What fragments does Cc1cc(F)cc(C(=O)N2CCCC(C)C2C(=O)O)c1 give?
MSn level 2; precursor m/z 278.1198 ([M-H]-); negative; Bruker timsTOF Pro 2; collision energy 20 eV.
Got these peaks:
278.1195 (1.00)
232.1142 (0.76)
109.0450 (0.71)
234.1296 (0.40)
124.0761 (0.29)
214.1233 (0.23)
96.0809 (0.19)
206.1344 (0.14)
204.1185 (0.04)
176.0506 (0.02)
CCS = 165.3
